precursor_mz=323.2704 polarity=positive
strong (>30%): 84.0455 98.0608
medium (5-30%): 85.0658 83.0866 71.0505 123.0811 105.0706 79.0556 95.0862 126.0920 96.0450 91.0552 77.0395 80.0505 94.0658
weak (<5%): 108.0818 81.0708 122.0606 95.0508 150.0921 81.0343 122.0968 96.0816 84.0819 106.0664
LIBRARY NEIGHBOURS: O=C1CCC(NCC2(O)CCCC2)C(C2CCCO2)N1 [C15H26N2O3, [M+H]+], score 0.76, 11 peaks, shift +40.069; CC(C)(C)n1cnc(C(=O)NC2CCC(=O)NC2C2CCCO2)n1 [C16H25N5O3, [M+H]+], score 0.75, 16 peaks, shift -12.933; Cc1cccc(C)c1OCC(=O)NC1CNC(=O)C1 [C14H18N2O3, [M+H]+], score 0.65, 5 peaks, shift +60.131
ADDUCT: [M+H]+
FORMULA: C19H34N2O2
FRAGMENTS: 98.0608 C5H8NO+, 85.0658 C5H9O+, 84.0455 C4H6NO+, 83.0866 C6H11+, 71.0505 C4H7O+
SMILES: CC(CCC1CCCCC1)NC1CCC(=O)NC1C1CCCO1
NAME: 5-[(4-cyclohexylbutan-2-yl)amino]-6-(oxolan-2-yl)piperidin-2-one
INSTRUMENT: Bruker timsTOF Pro 2
COLLISION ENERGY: 60 eV
